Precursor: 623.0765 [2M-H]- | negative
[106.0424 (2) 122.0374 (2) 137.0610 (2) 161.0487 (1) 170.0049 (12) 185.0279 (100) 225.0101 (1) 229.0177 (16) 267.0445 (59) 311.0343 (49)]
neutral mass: 312.0416
formula: C12H12N2O6S
precursor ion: C24H23N4O12S2-
fragments: 311.0343 C12H11N2O6S-; 267.0445 C11H11N2O4S-; 185.0279 C8H9O3S-
smiles: COc1ccc(S(=O)(=O)Nc2cnoc2)cc1CC(=O)O
instrument: Bruker timsTOF Pro 2
collision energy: 20/40/60 eV combined
ccs: 219.4
